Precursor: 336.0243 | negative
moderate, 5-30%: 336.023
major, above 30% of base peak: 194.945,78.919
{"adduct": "[M-H]-", "neutral_mass": "337.0314", "formula": "C15H16BrNO3", "fragments": "194.945 C8H4BrO-; 78.919 Br-", "rdbe": "8", "smiles": "C1COC(C)C1(C)NC(=O)c1cc2cc(Br)ccc2o1", "instrument": "Bruker timsTOF Pro 2", "collision_energy": "stepped 20/40/60 eV", "ccs": "175.0"}
